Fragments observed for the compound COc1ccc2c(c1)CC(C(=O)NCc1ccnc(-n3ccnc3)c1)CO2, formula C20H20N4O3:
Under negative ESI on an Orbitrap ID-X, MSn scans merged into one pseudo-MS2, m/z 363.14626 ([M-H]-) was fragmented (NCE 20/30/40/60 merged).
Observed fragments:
363.14574	15	C20H19N4O3-
317.10492	20	C18H13N4O2-
177.05523	26	C10H9O3-
176.06265	78
162.03218	74
161.02438	19
148.05271	51
140.03486	67
134.03733	15	C8H6O2-
65.01443	64	C3HN2-
41.99833	100	CNO-
41.00314	18	C2HO-
